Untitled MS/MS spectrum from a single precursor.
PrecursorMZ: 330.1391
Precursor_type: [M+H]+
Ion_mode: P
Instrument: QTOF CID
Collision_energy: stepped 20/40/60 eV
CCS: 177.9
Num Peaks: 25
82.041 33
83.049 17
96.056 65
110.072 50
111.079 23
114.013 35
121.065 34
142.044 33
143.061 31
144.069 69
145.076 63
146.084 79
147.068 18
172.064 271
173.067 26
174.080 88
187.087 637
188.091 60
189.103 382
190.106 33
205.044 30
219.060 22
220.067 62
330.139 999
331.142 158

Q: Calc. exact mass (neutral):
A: 329.1310
Q: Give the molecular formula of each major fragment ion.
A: 189.103 C11H13N2O+, 187.087 C11H11N2O+, 146.084 C9H10N2+, 144.069 C9H8N2+, 96.056 C4H6N3+
Q: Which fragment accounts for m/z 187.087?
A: C11H11N2O+
Q: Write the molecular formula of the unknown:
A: C16H19N5OS
Q: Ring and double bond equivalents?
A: 10
Q: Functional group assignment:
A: methoxy; thioether; benzene ring; imidazole
Q: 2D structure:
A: n1cnn(CC)c1CSc1nccn1-c1ccc(OC)cc1C
Q: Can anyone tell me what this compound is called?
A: 1-ethyl-5-({[1-(4-methoxy-2-methylphenyl)-1H-imidazol-2-yl]sulfanyl}methyl)-1H-1,2,4-triazole
